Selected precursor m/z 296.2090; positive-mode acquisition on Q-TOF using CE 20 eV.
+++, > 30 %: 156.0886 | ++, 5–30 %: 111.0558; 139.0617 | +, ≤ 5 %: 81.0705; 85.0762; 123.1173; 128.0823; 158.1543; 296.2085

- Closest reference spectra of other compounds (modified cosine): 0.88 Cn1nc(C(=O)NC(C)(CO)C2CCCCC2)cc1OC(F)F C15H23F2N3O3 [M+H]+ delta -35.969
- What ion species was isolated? [M+H]+
- Which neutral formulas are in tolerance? C12H30N3O3P (-2.6 ppm), C14H25N5O2 (+3.0 ppm), C13H29NO6 (+7.6 ppm); 8 CHNOPSFCl formulas within 10 ppm
- What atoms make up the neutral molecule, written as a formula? C14H25N5O2
- Annotated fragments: 156.0886 C5H10N5O+, 139.0617 C5H7N4O+, 111.0558 C5H7N2O+, 85.0762 C4H9N2+
- Putative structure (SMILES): Cc1c(NC(=O)NC(C)(CO)C2CCCCC2)nnn1C
